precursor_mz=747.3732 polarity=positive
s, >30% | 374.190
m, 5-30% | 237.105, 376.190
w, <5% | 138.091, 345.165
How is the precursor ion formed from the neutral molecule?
[2M+H]+
What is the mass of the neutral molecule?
373.1824
Which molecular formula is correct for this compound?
C20H27N3O2S
Top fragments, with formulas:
237.105 C12H17N2OS+
Structure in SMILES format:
Cc1c(NC(=O)C2CC23CCNCC3)cccc1C(=O)N1CCSCC1
Instrument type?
Bruker timsTOF Pro 2
Collision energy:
40 eV
CCS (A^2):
279.5
